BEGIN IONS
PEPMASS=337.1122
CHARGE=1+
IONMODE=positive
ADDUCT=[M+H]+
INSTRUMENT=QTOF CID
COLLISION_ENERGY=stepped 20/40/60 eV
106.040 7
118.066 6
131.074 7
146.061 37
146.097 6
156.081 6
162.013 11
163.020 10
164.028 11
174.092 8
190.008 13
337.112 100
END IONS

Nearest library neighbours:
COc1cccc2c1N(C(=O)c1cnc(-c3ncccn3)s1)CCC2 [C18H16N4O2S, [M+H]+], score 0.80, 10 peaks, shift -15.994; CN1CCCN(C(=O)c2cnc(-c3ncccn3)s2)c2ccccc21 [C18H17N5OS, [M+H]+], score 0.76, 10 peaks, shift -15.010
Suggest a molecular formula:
C18H16N4OS
Which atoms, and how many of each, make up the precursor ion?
C18H17N4OS+
IHD?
13
List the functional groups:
amide, benzene ring, thiazole, pyrimidine
Tentative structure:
Cc1cccc2c1N(C(=O)c1cnc(-c3ncccn3)s1)CCC2
What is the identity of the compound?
8-methyl-1-[2-(pyrimidin-2-yl)-1,3-thiazole-5-carbonyl]-1,2,3,4-tetrahydroquinoline
